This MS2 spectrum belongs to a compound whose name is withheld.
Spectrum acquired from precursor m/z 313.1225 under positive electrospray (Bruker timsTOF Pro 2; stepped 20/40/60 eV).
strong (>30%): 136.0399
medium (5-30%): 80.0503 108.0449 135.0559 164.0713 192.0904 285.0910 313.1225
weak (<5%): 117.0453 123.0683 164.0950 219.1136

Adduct [M+H]+ -> M = 313.1225 - 1.0073 = 312.1152 Da
50 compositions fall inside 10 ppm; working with C14H20N2O4S (+2.7 ppm; RDBE 6).
The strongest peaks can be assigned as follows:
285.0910 C12H17N2O4S+, loss of ethylene (C2H4)
192.0904 C10H12N2O2+, loss of C4H9O2S
164.0713 C9H10NO2+, loss of C5H11NO2S
136.0399 C7H6NO2+, loss of C7H15NO2S
135.0559 C7H7N2O+, loss of C7H14O3S
108.0449 C6H6NO+, loss of C8H15NO3S
80.0503 C5H6N+, loss of C9H15NO4S
Structural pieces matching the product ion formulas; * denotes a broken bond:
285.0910 *Oc1nc(C)ccc1C(=O)NC1(C)CCS(=O)(=O)C1
164.0713 *C(=O)c1ccc(C)nc1OCC
136.0399 *Oc1nc(C)ccc1C(*)=O
135.0559 *NC(=O)c1ccc(C)nc1*
The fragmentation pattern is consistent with CCOc1nc(C)ccc1C(=O)NC1(C)CCS(=O)(=O)C1, formula C14H20N2O4S.
